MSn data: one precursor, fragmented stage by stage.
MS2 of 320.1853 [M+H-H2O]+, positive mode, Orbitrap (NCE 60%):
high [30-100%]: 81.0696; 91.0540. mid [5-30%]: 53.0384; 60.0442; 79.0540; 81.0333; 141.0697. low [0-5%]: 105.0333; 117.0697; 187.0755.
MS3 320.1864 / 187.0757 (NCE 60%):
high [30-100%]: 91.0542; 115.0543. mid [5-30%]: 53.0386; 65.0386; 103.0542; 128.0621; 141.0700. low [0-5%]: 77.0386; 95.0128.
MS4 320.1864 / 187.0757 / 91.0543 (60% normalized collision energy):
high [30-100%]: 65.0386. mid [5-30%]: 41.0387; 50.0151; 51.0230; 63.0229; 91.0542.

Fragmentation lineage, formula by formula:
C18H26NO4+, minus C6H15NO2 gives C12H11O2+, minus C5H4O2 gives C7H7+
Formula: C18H27NO5
Class: Benzene and substituted derivatives
Smiles: CC(C)(O)CC(CO)NC(=O)CC(O)CC(=O)Cc1ccccc1
